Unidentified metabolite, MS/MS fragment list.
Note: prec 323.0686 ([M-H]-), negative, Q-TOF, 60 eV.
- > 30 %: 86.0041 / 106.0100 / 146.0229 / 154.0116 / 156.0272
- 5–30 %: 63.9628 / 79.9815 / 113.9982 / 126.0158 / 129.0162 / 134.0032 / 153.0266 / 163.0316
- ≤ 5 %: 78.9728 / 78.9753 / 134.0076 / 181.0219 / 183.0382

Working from [M-H]-: M = 323.0686 + 1.0073 = 324.0759 Da.
85 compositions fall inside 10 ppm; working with C12H15F3N2O3S (+1.0 ppm; RDBE 5).
My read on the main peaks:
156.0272 C7H4F2NO-, loss of C5H10FNO2S
153.0266 C7H3F2N2-, loss of C5H11FO3S
146.0229 C6H3F3N-, loss of C6H11NO3S
134.0032 C7HFNO-, loss of C5H13F2NO2S
126.0158 C6H2F2N-, loss of C6H12FNO3S
106.0100 C6HFN-, loss of C6H13F2NO3S
63.9628 O2S-, loss of C12H14F3N2O
Note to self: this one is CCCCS(=O)(=O)NCC(=O)Nc1ccc(F)c(F)c1F, C12H15F3N2O3S.
